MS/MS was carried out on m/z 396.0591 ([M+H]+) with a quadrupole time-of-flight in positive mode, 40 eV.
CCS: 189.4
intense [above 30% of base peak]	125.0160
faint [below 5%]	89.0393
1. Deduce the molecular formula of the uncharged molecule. C17H15ClFN3O3S
2. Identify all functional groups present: methoxy, sulfonamide, benzene ring, pyrazole, aryl fluoride, aryl chloride
3. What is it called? N-{1-[(4-chlorophenyl)methyl]-1H-pyrazol-5-yl}-4-fluoro-3-methoxybenzene-1-sulfonamide
4. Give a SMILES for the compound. COc1cc(S(=O)(=O)Nc2ccnn2Cc2ccc(Cl)cc2)ccc1F
